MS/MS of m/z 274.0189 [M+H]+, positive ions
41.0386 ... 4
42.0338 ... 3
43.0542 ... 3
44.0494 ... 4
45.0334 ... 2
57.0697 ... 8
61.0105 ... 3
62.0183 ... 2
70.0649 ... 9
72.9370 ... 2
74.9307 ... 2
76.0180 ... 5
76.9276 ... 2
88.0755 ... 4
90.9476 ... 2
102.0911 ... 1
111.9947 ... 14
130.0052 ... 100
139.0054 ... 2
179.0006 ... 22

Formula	C10H6ClF2N3O2
Fragments	111.9947 C5H3ClN+; 76.0180 C5H2N+
Instrument	Orbitrap ID-X
Collision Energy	NCE 60
